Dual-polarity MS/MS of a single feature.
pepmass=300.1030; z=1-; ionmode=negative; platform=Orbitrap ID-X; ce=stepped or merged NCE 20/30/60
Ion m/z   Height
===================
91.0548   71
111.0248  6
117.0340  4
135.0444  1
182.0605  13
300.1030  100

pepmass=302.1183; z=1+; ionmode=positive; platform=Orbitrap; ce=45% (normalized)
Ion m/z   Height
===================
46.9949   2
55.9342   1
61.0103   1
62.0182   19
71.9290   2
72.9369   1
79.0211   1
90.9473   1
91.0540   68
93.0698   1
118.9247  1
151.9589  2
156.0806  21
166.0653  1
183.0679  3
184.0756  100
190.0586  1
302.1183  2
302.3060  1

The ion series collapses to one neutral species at 301.1103 from 300.1030 as [M-H]-, 301.1110 from 302.1183 as [M+H]+.
FORMULA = C20H15NO2
FRAGMENTS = from the [M+H]+ precursor, 184.0756 C12H10NO+; 183.0679 C12H9NO+; 156.0806 C11H10N+; 91.0540 C7H7+
SMILES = O=C(Cc1ccccc1)Nc1ccc2c(c1)oc1ccccc12
